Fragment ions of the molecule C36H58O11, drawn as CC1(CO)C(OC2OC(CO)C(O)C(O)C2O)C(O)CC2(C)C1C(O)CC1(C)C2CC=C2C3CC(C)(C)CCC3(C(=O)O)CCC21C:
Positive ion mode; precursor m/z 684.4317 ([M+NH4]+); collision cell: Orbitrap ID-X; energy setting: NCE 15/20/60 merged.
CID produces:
strong, above 30% of base peak:
469.331, 487.342, 119.085, 451.321, 235.169, 189.164, 159.117, 133.101, 145.101, 187.148, 405.315, 105.070, 95.085, 107.085, 201.164, 423.326, 121.101, 439.321, 173.132, 147.117
